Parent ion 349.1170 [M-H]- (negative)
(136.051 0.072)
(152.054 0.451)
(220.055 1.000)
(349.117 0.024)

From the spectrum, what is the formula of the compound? C16H22N4OS2
Which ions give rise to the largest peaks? 220.055 C10H10N3OS-, 152.054 C8H10NS-
Predicted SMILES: CCC(CC)c1nnc(NC(=O)N2CCCC2c2cccs2)s1
Identified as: N-[5-(pentan-3-yl)-1,3,4-thiadiazol-2-yl]-2-(thiophen-2-yl)pyrrolidine-1-carboxamide
Which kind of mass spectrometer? Bruker timsTOF Pro 2
CE: 40 eV
CCS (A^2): 192.3
